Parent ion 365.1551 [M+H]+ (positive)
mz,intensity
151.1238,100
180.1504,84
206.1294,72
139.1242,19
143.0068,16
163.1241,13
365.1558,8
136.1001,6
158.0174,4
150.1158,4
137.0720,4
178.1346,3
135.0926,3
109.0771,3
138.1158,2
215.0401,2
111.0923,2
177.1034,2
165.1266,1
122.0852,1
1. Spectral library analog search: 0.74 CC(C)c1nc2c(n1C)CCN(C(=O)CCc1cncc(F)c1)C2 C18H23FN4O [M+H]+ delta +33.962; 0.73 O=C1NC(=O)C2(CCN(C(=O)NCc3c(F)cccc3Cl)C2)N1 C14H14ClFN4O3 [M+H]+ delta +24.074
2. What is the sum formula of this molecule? C18H22ClFN4O
3. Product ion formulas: 206.1294 C11H16N3O+; 158.0174 C7H6ClFN+; 143.0068 C7H5ClF+; 139.1242 C8H15N2+
4. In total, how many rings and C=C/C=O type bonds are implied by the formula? 9
5. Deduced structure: CC(C)c1nc2c(n1C)CCN(C(=O)NCc1ccc(F)c(Cl)c1)C2
6. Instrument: Bruker timsTOF Pro 2
7. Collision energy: 40 eV
8. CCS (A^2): 179.3
